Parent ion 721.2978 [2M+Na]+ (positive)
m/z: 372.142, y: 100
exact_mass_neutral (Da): 349.1539. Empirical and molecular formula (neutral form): C19H19N5O2. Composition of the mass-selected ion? C38H38N10NaO4+. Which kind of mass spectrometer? Bruker timsTOF Pro 2. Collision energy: 60 eV. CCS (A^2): 264.9.
